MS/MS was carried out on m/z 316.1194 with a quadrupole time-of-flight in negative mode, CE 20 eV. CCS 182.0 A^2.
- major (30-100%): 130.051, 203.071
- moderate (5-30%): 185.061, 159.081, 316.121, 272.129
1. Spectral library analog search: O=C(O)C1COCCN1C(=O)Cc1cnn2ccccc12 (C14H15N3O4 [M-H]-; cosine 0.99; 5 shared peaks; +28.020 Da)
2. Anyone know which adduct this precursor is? [M-H]-
3. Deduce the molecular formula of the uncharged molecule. C17H19NO5
4. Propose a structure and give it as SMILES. C(=O)(O)C1COCCN1C(=O)Cc1coc2c(C)c(C)ccc12
